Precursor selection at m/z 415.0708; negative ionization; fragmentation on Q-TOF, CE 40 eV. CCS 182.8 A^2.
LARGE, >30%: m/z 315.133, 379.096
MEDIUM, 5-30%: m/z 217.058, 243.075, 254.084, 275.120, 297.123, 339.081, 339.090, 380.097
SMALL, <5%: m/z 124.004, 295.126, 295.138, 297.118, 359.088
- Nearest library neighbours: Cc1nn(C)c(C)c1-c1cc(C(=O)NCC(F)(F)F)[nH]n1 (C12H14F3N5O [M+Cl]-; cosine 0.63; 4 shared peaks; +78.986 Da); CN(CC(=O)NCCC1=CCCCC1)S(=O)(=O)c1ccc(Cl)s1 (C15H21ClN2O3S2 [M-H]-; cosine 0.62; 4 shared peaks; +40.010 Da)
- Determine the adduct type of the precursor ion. [M+Cl]-
- Neutral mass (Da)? 380.1018
- What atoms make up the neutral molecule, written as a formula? C15H19F3N2O4S
- What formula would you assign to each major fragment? 379.096 C15H18F3N2O4S-; 359.088 C15H17F2N2O4S-; 339.081 C15H16FN2O4S-
- Total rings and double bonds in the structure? 6
- Enter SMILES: O=C(NCC(F)(F)F)c1ccc(S(=O)(=O)NC2CCC(O)CC2)cc1
